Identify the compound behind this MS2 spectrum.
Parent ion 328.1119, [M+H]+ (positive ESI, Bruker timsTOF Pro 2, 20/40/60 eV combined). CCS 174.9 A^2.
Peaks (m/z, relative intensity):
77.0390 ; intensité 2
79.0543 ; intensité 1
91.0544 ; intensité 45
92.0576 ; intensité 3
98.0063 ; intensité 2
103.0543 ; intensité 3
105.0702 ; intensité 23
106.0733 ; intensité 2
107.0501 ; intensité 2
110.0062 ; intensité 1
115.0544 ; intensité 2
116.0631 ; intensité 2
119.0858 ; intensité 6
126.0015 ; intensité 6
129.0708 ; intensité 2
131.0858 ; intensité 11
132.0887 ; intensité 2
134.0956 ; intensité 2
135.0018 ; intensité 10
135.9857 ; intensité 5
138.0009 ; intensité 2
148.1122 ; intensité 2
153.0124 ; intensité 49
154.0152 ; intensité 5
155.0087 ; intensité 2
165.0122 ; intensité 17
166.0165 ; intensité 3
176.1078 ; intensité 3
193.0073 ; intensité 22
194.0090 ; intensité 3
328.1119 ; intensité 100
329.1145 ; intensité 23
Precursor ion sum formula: C17H18N3O2S+. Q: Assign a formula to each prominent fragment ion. 193.0073 C8H5N2O2S+, 165.0122 C7H5N2OS+, 153.0124 C6H5N2OS+, 135.9857 C6H2NOS+, 135.0018 C6H3N2S+, 119.0858 C9H11+, 105.0702 C8H9+, 91.0544 C7H7+. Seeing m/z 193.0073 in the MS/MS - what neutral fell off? C9H13N. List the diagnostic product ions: 91.0544 = benzyl/tropylium, 77.0390 = phenyl. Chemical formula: C17H17N3O2S. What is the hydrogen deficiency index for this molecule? 11. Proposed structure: CC(CNC(=O)Cn1cnc2ccsc2c1=O)c1ccccc1. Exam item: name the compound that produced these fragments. 2-{4-oxo-3H,4H-thieno[3,2-d]pyrimidin-3-yl}-N-(2-phenylpropyl)acetamide.
